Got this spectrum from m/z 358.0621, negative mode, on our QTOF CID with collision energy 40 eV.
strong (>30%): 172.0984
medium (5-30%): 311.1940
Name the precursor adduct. [M-H]-. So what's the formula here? C16H19Cl2NO4. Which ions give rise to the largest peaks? 172.0984 C8H14NO3-. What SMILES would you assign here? O=C(O)CCN(C(=O)Cc1ccc(Cl)cc1Cl)C1CCOCC1. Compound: 3-[2-(2,4-dichlorophenyl)-N-(oxan-4-yl)acetamido]propanoic acid.
